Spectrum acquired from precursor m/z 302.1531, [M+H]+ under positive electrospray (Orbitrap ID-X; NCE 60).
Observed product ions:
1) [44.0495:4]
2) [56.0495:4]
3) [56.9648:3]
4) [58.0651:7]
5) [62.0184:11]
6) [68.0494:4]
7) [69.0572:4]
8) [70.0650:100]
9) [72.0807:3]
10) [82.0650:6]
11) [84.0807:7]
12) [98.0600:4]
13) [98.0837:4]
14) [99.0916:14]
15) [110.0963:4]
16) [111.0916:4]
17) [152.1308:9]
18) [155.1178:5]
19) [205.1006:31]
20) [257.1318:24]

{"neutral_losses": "CH3NO (formamide (or NH3 + CO)) to 257.1318", "formula": "C13H23N3O3S", "smiles": "O=C1NCCCC1N1CCCN(S(=O)(=O)C2CC2)CC1"}
